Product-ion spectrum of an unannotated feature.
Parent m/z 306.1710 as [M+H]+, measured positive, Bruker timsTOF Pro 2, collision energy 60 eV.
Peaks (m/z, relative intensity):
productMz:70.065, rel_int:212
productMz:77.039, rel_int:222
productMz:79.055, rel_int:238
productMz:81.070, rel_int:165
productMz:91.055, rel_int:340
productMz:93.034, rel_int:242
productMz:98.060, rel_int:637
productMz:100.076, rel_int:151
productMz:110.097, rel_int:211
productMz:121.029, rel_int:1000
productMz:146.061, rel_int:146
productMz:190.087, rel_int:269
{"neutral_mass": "305.1627", "precursor_ion": "C17H24NO4+", "fragments": "190.087 C11H12NO2+; 121.029 C7H5O2+; 98.060 C5H8NO+; 93.034 C6H5O+; 91.055 C7H7+; 79.055 C6H7+; 77.039 C6H5+; 70.065 C4H8N+", "diagnostic_ions": "100.076 = methylene-morpholinium; 77.039 = phenyl", "formula": "C17H23NO4", "rdbe": "7", "groups": "carboxylic acid; tertiary amine; benzene ring; morpholine", "smiles": "O=C(O)c1ccccc1OCCN1CCOC2CCCCC21"}
